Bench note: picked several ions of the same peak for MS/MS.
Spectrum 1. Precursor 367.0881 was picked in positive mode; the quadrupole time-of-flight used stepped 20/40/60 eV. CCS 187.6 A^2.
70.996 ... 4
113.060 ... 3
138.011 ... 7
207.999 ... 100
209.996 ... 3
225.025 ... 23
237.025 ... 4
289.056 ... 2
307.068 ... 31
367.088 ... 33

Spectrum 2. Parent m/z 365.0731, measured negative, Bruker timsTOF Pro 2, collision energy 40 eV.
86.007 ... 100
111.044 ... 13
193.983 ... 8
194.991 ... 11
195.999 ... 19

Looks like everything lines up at 366.0808 from 367.0881 as [M+H]+, 366.0804 from 365.0731 as [M-H]- neutral.
- Empirical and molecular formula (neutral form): C17H19ClN2O3S
- Dominant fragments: from the [M+H]+ precursor, 307.068 C15H16ClN2OS+, 237.025 C11H10ClN2S+, 225.025 C10H10ClN2S+, 207.999 C10H7ClNS+
- Which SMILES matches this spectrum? O=C(O)CC1(NCc2csc(-c3ccc(Cl)cc3)n2)CCOCC1
